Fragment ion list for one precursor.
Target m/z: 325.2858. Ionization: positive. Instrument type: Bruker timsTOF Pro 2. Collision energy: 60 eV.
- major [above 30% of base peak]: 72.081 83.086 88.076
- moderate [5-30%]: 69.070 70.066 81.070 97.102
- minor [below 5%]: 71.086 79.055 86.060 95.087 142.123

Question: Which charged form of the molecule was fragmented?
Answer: [M+H]+
Question: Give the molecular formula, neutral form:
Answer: C19H36N2O2
Question: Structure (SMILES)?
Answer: C1CN(C(C)(C)CNC(=O)C2CCC(C(C)(C)C)CC2)CCO1
